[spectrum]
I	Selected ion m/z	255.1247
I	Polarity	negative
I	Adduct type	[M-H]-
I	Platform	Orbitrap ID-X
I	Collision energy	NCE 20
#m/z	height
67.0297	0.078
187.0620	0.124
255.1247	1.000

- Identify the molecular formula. C14H16N4O
- Major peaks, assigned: 187.0620 C9H7N4O-, 67.0297 C3H3N2-
- Which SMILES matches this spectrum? O=C(Nc1ccncc1)c1ccnn1C1CCCC1
